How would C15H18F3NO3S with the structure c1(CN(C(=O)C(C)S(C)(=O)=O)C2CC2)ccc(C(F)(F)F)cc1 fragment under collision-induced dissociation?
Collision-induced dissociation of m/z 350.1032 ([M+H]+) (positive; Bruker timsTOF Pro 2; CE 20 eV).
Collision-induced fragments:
350.1050	9	C15H19F3NO3S+
216.1005	37	C11H13F3N+
199.0736	7	C11H10F3+
159.0425	100	C8H6F3+
135.0120	2	C4H7O3S+
CCS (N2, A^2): 176.0
